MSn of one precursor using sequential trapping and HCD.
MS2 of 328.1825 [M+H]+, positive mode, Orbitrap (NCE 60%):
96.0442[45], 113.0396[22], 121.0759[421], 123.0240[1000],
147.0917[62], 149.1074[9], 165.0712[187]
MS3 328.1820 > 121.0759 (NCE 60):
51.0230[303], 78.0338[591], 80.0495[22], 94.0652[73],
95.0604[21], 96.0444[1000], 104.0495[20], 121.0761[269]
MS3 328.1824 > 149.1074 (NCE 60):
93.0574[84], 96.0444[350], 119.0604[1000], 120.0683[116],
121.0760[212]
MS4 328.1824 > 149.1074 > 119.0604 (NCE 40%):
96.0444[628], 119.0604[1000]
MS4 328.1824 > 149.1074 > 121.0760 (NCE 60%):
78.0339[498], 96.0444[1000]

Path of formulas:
C19H23FN3O+ -(C12H14FNO)-> C7H9N2+
C19H23FN3O+ -(C10H10FNO)-> C9H13N2+ -(C2H6)-> C7H7N2+
C19H23FN3O+ -(C10H10FNO)-> C9H13N2+ -(C2H4)-> C7H9N2+
Formula	C19H22FN3O
Class	Organooxygen compounds / Carbonyl compounds
Smiles	O=C(CCCN1CCN(c2ccccn2)CC1)c1ccc(F)cc1
Name	Azaperone
